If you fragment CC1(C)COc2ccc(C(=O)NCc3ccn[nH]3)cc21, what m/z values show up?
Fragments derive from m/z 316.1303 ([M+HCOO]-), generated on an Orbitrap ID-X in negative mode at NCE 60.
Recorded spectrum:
- small: 67.030 [C3H3N2-]
- medium: 41.998 [CNO-], 190.088 [C11H12NO2-]
- large: 44.998
